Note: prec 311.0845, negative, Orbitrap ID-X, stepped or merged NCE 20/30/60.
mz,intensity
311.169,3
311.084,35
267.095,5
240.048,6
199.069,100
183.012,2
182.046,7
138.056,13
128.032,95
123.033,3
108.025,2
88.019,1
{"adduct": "[M-H]-", "candidate_formulas": "C12H16F4N2OS (-0.5 ppm), C14H14F2N2O4 (-1.2 ppm), C11H21ClN2O4S (+2.3 ppm), C15H15F3N2S (+3.1 ppm), C13H17F4O2P (+5.0 ppm); 30 CHNOPSFCl formulas within 5 ppm", "formula": "C14H14F2N2O4", "fragments": "267.095 C13H13F2N2O2-; 199.069 C9H9F2N2O-; 182.046 C8H8NO4-; 138.056 C7H8NO2-; 128.032 C6H4F2N-", "smiles": "O=C(O)C1CC1C(=O)N(C)CC(=O)Nc1cc(F)cc(F)c1"}
